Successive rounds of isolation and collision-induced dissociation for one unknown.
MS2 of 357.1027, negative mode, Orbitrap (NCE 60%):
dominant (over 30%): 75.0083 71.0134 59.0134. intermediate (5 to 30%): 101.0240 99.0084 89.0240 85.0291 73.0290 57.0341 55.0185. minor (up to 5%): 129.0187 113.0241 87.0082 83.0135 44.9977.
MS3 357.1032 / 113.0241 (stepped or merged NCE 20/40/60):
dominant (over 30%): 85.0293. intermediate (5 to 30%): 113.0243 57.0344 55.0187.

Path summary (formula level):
C12H21O12-, minus C7H16O9 gives C5H5O3-
Adduct:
[M-H]-
Empirical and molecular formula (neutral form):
C12H22O12
Annotated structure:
O=C(O)C(O)C(O)C(OC1OC(CO)C(O)C(O)C1O)C(O)CO
Which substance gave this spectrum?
Lactobionic acid
